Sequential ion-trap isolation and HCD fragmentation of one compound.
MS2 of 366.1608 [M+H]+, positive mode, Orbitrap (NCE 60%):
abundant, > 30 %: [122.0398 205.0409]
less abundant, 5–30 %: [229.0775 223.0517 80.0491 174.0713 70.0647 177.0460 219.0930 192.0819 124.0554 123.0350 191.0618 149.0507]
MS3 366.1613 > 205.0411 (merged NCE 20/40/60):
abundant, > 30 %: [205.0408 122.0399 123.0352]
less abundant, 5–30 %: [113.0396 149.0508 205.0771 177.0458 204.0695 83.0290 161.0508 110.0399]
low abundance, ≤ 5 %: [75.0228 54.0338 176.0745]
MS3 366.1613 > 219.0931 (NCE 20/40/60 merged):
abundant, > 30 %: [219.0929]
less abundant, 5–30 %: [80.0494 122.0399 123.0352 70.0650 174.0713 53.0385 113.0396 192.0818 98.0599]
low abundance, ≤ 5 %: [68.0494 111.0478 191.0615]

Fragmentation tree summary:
C21H21FN3O2+ -(C11H15N)-> C10H6FN2O2+
C21H21FN3O2+ -(C9H9NO)-> C12H12FN2O+
{"formula": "C21H20FN3O2", "smiles": "CCCOc1cn(-c2ccc(F)cc2)nc1C(=O)N1CCc2ccccc21"}
